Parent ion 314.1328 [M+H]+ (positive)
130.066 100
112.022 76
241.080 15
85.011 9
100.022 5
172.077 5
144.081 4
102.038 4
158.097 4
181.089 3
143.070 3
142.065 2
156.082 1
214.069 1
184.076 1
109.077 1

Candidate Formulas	C9H21ClFN7S (+1.1 ppm), C17H19N3OS (+2.0 ppm), C9H23N5O3S2 (+4.1 ppm), C14H23N3OS2 (-8.7 ppm); 36 CHNOPSFCl formulas within 10 ppm
Formula	C17H19N3OS
Diagnostic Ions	130.066 = indolylmethyl (quinolinium)
Name	3-(1H-indol-3-yl)-N-methyl-N-[(4-methyl-1,3-thiazol-5-yl)methyl]propanamide
Smiles	O=C(CCc1c[nH]c2ccccc12)N(C)Cc1scnc1C
Instrument	Bruker timsTOF Pro 2
Collision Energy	40 eV
Ccs	162.5
